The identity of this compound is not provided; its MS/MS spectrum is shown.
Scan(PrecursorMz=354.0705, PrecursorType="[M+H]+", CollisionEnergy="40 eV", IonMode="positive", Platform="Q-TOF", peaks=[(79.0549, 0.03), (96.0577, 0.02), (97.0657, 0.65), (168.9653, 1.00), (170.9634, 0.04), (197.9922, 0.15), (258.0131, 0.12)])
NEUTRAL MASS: 353.0627
PRECURSOR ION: C16H21BrNO3+
FRAGMENTS: 197.9922 C8H9BrN+; 168.9653 C7H6Br+; 97.0657 C6H9O+
FORMULA: C16H20BrNO3
RDBE: 7
GROUPS: carboxylic acid; amide; benzene ring; aryl bromide
SMILES: CC1(C)CC1C(=O)N(CCC(=O)O)Cc1cccc(Br)c1
